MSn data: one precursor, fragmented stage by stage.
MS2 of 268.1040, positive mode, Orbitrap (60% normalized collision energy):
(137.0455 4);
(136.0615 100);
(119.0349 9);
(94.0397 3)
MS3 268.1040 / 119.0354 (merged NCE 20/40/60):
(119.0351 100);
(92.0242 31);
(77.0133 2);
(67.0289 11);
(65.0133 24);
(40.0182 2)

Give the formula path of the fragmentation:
C10H14N5O4+, minus C5H11NO4 gives C5H3N4+
Adduct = [M+H]+
Formula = C10H13N5O4
Np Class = Carbohydrates; Nucleosides; Purine nucleos(t)ides
Smiles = Nc1ncnc2c1ncn2C1OC(CO)C(O)C1O
